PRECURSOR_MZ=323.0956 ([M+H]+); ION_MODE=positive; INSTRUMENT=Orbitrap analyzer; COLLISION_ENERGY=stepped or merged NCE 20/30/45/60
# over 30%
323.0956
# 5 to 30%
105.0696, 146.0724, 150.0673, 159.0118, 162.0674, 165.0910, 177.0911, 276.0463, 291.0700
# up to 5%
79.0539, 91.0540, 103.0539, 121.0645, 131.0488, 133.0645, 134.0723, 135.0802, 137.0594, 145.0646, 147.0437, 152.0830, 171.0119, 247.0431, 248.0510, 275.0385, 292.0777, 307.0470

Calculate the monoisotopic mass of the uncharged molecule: 322.0884. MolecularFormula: C16H16ClFN2O2. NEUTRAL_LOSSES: CH4O (methanol) to 291.0700. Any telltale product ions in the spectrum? 121.0645 = methoxybenzyl. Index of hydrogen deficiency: 9. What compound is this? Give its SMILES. C1Cc2cc(OC)c(OC)cc2CN1c1ncc(Cl)cc1F.
